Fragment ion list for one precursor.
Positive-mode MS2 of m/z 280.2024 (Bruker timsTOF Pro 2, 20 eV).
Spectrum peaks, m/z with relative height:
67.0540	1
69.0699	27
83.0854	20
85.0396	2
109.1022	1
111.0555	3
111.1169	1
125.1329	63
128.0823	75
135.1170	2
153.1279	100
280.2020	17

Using [M+H]+, the arithmetic 280.2024 - 1.0073 gives 279.1951 Da for M.
Only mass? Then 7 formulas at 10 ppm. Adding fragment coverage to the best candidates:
C15H25N3O2 +1.6 ppm, 100%
C10H26ClN7 +4.7 ppm, 37%
C8H22FN9O +7.1 ppm, 44%
The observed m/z 125.1329 matches C9H17+, which is contained in C15H25N3O2 and absent from C8H22FN9O.
Final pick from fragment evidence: C15H25N3O2, at +1.6 ppm, RDBE 5.
Annotated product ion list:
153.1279 C10H17O+, loss of C5H9N3O
128.0823 C5H10N3O+, loss of C10H16O
125.1329 C9H17+, loss of C6H9N3O2
83.0854 C6H11+, loss of C9H15N3O2
69.0699 C5H9+, loss of C10H17N3O2
Cleaved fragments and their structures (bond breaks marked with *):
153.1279 *C(=O)CC1CCC(C)(C)CC1
128.0823 *NC(C)c1nc(C)no1
125.1329 *CC1CCC(C)(C)CC1
Solution: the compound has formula C15H25N3O2 and SMILES Cc1noc(C(C)NC(=O)CC2CCC(C)(C)CC2)n1.
